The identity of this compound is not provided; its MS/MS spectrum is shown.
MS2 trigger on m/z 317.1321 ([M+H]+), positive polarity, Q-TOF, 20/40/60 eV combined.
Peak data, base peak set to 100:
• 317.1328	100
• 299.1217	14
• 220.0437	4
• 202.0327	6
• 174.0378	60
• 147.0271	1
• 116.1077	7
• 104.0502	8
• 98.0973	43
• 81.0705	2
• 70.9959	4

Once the [M+H]+ adduct is accounted for, M = 317.1321 - 1.0073 = 316.1248 Da.
Accurate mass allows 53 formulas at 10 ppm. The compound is C17H20N2O2S (+0.9 ppm, 9 rings plus double bonds).
MS2 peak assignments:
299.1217 C17H19N2OS+, loss of water (H2O)
220.0437 C11H10NO2S+, loss of C6H11N
202.0327 C11H8NOS+, loss of C6H13NO
174.0378 C10H8NS+, loss of C7H13NO2
116.1077 C6H14NO+, loss of C11H7NOS
104.0502 C7H6N+, loss of C10H15NO2S
98.0973 C6H12N+, loss of C11H9NO2S
Give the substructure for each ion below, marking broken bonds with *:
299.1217 *C1CCCN(C(=O)Cc2csc(-c3ccccc3)n2)CC1
202.0327 *C(=O)Cc1csc(-c2ccccc2)n1
174.0378 *Cc1csc(-c2ccccc2)n1
116.1077 *N1CCCC(O)CC1
Final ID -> OC1CCCN(C(=O)Cc2csc(-c3ccccc3)n2)CC1 | C17H20N2O2S
